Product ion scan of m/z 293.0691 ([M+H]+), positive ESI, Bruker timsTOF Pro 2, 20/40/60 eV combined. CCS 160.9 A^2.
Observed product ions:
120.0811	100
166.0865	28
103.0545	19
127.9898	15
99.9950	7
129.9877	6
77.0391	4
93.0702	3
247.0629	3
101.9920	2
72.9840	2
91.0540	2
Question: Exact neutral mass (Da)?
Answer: 292.0615
Question: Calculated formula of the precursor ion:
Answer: C14H14ClN2O3+
Question: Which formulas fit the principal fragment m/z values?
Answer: 166.0865 C9H12NO2+, 127.9898 C5H3ClNO+, 120.0811 C8H10N+, 103.0545 C8H7+, 99.9950 C4H3ClN+
Question: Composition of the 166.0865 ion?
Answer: C9H12NO2+
Question: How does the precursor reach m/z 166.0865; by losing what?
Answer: C5H2ClNO
Question: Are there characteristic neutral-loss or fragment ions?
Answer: 120.0811 = phenylalanine immonium, 77.0391 = phenyl
Question: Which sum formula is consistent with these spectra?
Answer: C14H13ClN2O3
Question: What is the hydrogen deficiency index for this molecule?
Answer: 9
Question: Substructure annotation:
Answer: carboxylic acid; amide; benzene ring; aryl chloride
Question: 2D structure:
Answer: c1ccccc1CC(NC(=O)c1cc(Cl)c[nH]1)C(=O)O
